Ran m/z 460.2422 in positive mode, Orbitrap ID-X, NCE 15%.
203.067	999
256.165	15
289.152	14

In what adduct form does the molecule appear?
[M+H]+
Which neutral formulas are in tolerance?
C17H38N3O9P (+0.8 ppm), C16H37N5O8S (-3.0 ppm), C25H31F2N3O3 (+3.4 ppm); 64 CHNOPSFCl formulas within 5 ppm
Which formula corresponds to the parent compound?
C25H31F2N3O3
Precursor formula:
C25H32F2N3O3+
Major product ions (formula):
203.067 C13H9F2+
Annotated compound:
C25H31F2N3O3
Canonical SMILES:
CCC(C)C(NC(=O)N1CCN(C(c2ccc(F)cc2)c2ccc(F)cc2)CC1)C(=O)OC
